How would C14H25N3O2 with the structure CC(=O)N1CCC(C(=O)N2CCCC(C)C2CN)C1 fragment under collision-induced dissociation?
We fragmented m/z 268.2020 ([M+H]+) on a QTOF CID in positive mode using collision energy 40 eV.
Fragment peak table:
70.0652 70
83.0859 73
84.0809 49
93.0697 52
95.0857 477
98.0603 808
112.0758 45
112.1125 999
115.0872 44
140.0711 126
157.0976 78
166.1231 75
179.1547 54
180.1389 427
208.1812 138
209.1654 67
222.1491 130
250.1922 375
251.1773 981
268.2027 59
